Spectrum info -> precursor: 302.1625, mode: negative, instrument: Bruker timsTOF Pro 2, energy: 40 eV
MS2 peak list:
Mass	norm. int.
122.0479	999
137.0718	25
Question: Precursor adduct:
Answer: [M-H]-
Question: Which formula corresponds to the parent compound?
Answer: C15H21N5O2
Question: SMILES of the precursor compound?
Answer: COc1ccc(NC(=O)NCc2c(C)nn(C)c2C)c(C)n1
Question: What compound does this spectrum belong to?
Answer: 1-(6-methoxy-2-methylpyridin-3-yl)-3-[(1,3,5-trimethyl-1H-pyrazol-4-yl)methyl]urea
